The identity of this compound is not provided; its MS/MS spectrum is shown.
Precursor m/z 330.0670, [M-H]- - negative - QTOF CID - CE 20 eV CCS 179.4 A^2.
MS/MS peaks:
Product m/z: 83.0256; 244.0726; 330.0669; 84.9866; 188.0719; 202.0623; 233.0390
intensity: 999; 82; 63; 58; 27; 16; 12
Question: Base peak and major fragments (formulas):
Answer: 244.0726 C12H10N3O3-; 84.9866 C2HN2S-; 83.0256 C3H3N2O-
Question: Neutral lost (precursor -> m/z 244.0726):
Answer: C2H2N2S
Question: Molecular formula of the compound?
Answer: C14H13N5O3S
Question: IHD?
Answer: 11
Question: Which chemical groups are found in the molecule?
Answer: amide; methoxy; benzene ring
Question: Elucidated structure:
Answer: c1(C(NC(=O)c2cnns2)c2ccccc2OC)noc(C)n1
